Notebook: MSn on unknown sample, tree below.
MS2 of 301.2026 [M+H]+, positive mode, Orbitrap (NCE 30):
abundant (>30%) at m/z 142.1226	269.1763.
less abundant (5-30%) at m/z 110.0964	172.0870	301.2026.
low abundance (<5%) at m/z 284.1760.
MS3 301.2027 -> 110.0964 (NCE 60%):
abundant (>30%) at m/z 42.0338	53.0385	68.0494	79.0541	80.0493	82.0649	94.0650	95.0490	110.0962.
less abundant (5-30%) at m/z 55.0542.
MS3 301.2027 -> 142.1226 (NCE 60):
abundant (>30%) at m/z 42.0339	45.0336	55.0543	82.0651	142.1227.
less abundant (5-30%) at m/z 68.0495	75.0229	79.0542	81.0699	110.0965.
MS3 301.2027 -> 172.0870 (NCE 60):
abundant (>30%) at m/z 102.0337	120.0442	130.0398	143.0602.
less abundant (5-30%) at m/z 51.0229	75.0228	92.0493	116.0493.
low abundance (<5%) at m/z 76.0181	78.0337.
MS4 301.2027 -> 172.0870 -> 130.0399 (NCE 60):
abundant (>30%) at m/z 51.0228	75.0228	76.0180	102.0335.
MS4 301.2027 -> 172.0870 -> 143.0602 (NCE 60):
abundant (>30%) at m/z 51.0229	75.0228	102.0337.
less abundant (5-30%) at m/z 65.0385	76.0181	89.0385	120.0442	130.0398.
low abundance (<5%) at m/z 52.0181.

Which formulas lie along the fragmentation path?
C17H25N4O+ -(C10H13N3O)-> C7H12N+
C17H25N4O+ -(C9H9N3)-> C8H16NO+
C17H25N4O+ -(C7H15NO)-> C10H10N3+ -(C3H6)-> C7H4N3+
C17H25N4O+ -(C7H15NO)-> C10H10N3+ -(CH3N)-> C9H7N2+
Q: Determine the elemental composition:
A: C17H24N4O
Q: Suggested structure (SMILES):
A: COCC1(CNc2nc3ccccc3nc2C)CCNCC1
